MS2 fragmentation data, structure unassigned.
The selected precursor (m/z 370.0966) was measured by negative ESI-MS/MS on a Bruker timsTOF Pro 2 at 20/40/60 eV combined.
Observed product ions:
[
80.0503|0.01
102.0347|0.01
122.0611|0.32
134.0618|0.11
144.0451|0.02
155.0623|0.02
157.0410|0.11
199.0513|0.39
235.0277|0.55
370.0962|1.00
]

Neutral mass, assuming [M-H]-: 370.0966 + 1.0073 = 371.1039 Da.
Elemental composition C19H18ClN3O3 (+0.6 ppm, RDBE 12), picked from 113 formulas within 10 ppm.
Identify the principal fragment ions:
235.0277 C11H8ClN2O2-, loss of C8H9NO
199.0513 C11H7N2O2-, loss of C8H10ClNO
134.0618 C8H8NO-, loss of C11H9ClN2O2
122.0611 C7H8NO-, loss of C12H9ClN2O2
We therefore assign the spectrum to Cc1cc(C)c(CNC(=O)c2c(-c3ccccc3Cl)noc2C)c(=O)[nH]1, a compound of formula C19H18ClN3O3.
